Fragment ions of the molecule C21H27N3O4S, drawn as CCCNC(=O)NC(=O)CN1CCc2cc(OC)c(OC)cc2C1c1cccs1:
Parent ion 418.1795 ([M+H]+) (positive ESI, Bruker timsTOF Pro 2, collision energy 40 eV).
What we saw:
mz 97.011 abund 100 <C5H5S+>
mz 99.007 abund 5
mz 175.076 abund 7 <C11H11O2+>
mz 176.071 abund 7 <C10H10NO2+>
mz 176.084 abund 34
mz 190.087 abund 7 <C11H12NO2+>
mz 191.095 abund 35 <C11H13NO2+>
mz 204.103 abund 30 <C12H14NO2+>
mz 218.081 abund 5 <C12H12NO3+>
mz 225.092 abund 16
mz 226.098 abund 11
mz 228.061 abund 10
mz 244.084 abund 8
mz 259.079 abund 19 <C15H15O2S+>
mz 262.095 abund 9
mz 275.103 abund 14 <C14H15N2O4+>
